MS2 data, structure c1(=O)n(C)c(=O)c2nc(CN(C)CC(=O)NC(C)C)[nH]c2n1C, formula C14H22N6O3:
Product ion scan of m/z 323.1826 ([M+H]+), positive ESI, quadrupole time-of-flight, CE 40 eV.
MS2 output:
<msms>
  <p mz="193.0723" intensity="1.00"/>
  <p mz="165.0780" intensity="0.02"/>
  <p mz="149.0842" intensity="0.02"/>
  <p mz="148.0748" intensity="0.02"/>
  <p mz="136.0510" intensity="0.55"/>
  <p mz="131.1187" intensity="0.32"/>
  <p mz="108.0557" intensity="0.05"/>
  <p mz="81.0451" intensity="0.03"/>
  <p mz="72.0816" intensity="0.04"/>
</msms>
